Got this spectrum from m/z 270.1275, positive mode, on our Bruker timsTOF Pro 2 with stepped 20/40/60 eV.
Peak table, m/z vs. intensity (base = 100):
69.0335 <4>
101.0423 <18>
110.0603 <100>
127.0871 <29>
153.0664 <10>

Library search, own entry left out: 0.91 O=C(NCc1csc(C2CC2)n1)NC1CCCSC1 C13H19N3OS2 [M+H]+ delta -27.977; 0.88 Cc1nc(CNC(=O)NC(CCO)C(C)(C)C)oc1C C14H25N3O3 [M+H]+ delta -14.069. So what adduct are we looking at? [M+H]+. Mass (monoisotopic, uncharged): 269.1198. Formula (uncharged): C12H19N3O2S. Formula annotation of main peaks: 127.0871 C6H11N2O+; 110.0603 C6H8NO+; 101.0423 C5H9S+. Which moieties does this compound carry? urea; thioether. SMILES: Cc1nc(CNC(=O)NCC2CCCS2)oc1C. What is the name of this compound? 3-[(4,5-dimethyl-1,3-oxazol-2-yl)methyl]-1-[(thiolan-2-yl)methyl]urea.
